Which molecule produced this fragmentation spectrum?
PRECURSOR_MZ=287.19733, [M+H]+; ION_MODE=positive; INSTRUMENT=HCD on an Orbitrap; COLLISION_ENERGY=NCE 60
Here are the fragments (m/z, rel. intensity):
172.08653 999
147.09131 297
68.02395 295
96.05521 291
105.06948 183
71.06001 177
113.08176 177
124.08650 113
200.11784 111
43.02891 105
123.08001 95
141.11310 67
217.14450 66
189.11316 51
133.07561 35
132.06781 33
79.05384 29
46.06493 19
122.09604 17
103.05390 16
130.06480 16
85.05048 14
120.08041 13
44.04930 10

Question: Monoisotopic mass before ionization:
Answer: 286.1906
Question: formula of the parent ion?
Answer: C15H23N6+
Question: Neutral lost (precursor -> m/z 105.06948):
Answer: C7H14N6
Question: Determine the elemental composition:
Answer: C15H22N6
Question: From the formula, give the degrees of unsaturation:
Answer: 8
Question: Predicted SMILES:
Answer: n1c(NCC)nc(NCC)nc1Nc1cc(C)cc(C)c1
